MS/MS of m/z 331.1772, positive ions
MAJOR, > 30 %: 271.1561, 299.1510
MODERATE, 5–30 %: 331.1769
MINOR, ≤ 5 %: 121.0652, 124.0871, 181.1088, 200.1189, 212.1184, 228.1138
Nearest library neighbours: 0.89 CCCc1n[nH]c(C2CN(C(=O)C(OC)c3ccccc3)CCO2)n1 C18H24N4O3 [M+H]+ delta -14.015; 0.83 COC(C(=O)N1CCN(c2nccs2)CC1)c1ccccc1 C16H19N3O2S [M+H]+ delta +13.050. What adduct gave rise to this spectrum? [M+H]+. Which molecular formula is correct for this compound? C17H22N4O3. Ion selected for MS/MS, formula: C17H23N4O3+. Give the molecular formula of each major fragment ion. 299.1510 C16H19N4O2+, 271.1561 C15H19N4O+. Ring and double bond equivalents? 9. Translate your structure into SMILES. CCc1n[nH]c(C2CN(C(=O)C(OC)c3ccccc3)CCO2)n1. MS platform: Bruker timsTOF Pro 2. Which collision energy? 20 eV. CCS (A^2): 170.7.
